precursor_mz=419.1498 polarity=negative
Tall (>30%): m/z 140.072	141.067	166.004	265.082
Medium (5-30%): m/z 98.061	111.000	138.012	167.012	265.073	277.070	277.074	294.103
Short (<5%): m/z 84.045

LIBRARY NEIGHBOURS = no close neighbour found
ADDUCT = [M-H]-
NEUTRAL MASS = 420.1564
FORMULA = C20H25ClN4O4
PRECURSOR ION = C20H24ClN4O4-
NAME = N-[1-(4-chlorophenyl)-2-[2-(2-oxopyrrolidin-1-yl)acetamido]ethyl]-2-(2-oxopyrrolidin-1-yl)acetamide
SMILES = O=C(CN1CCCC1=O)NCC(NC(=O)CN1CCCC1=O)c1ccc(Cl)cc1
INSTRUMENT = Bruker timsTOF Pro 2
COLLISION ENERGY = 60 eV
CCS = 200.7
